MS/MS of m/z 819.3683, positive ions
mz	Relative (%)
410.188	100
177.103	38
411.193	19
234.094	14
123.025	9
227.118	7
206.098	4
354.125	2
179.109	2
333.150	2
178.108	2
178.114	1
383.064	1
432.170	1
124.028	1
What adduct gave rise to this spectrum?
[2M+H]+
Determine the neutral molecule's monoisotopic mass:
409.1802
What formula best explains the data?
C23H24FN3O3
Calculated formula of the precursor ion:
C46H49F2N6O6+
Unsaturation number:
13
Which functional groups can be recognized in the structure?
amide, lactam, benzene ring, piperidine, aryl fluoride
Please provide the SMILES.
O=C(Nc1ccc(N2CCCC2=O)cc1)C1CCN(C(=O)c2ccc(F)cc2)CC1
MS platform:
Bruker timsTOF Pro 2
CE:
20/40/60 eV combined
Collision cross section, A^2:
275.9
